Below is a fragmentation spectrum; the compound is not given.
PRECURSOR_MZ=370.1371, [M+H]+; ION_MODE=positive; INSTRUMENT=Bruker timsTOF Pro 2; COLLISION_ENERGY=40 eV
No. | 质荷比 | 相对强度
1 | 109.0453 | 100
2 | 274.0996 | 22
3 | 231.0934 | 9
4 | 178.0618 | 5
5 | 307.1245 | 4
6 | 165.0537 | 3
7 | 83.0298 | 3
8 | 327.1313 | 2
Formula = C20H17F2N3O2
Smiles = CN1C(=O)NC(c2ccc(F)cc2)C2=C1CN(Cc1ccc(F)cc1)C2=O
Name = 4-(4-fluorophenyl)-6-[(4-fluorophenyl)methyl]-1-methyl-1H,2H,3H,4H,5H,6H,7H-pyrrolo[3,4-d]pyrimidine-2,5-dione
